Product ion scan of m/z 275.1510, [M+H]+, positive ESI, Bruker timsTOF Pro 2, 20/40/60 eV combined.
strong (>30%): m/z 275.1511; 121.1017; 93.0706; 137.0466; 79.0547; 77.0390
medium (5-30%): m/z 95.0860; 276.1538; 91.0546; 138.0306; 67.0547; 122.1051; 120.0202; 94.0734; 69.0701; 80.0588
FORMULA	C14H18N4O2
SMILES	n1cc(=O)[nH]cc1-c1noc(CCCC2CCCC2)n1
